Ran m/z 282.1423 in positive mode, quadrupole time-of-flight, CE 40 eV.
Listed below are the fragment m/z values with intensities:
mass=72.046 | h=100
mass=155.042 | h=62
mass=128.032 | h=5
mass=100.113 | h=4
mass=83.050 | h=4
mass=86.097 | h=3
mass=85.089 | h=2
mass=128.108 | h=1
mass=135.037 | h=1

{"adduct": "[M+H]+", "formula": "C14H17F2N3O", "smiles": "CC(C)C(C(=O)N(C)C)n1cnc2cc(F)c(F)cc21"}
